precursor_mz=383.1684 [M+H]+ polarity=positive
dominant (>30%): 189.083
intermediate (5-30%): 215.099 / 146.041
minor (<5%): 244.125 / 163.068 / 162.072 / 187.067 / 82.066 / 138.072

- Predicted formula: C21H20F2N4O
- Report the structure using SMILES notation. c1cc(NC(=O)CN2CCN(c3ccc4ccc(F)cc4n3)CC2)ccc1F
- Instrument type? Bruker timsTOF Pro 2
- Collision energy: 40 eV
- Collision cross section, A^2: 189.9
